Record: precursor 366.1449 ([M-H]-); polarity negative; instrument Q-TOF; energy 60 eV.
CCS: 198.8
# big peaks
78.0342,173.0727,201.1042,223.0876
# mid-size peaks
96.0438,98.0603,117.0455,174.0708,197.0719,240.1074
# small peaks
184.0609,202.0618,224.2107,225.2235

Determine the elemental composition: C20H21N3O4
Canonical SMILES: CC(NC(=O)C1(C(=O)O)CCC1)c1ccc(NC(=O)c2ccncc2)cc1
